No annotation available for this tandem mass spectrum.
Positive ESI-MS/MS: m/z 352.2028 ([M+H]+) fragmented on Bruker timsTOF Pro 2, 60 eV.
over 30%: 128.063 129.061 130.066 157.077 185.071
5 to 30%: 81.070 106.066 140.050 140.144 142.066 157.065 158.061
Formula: C21H25N3O2
Smiles: O=C(Cn1nc(-c2ccccc2)ccc1=O)N1CCCC2(CCCC2)C1
Name: 2-(2-{7-azaspiro[4.5]decan-7-yl}-2-oxoethyl)-6-phenyl-2,3-dihydropyridazin-3-one
